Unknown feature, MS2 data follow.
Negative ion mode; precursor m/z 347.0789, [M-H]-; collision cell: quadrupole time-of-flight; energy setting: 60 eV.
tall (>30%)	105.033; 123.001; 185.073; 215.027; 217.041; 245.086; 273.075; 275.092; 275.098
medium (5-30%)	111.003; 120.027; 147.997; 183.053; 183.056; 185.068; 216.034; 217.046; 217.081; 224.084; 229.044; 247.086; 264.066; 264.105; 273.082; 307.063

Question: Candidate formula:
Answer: C16H14F2N4OS
Question: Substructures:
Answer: thioether; benzene ring; imidazole; pyrimidine
Question: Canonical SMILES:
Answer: c1ccc(-c2[nH]c(SCc3nccn3C(F)F)nc(=O)c2C)cc1
